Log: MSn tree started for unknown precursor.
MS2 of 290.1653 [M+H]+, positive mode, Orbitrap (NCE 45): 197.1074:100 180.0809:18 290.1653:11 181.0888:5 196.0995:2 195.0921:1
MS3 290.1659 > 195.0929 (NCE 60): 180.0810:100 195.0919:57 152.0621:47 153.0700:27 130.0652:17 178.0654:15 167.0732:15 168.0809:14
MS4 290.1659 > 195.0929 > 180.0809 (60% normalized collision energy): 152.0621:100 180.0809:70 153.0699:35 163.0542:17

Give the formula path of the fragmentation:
C19H20N3+ -(C6H9N)-> C13H11N2+ -(HN)-> C13H10N+
Elemental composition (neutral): C19H19N3
Class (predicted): Benzenoids > Triphenyl compounds
Propose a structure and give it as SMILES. Nc1ccc(C(c2ccc(N)cc2)c2ccc(N)cc2)cc1
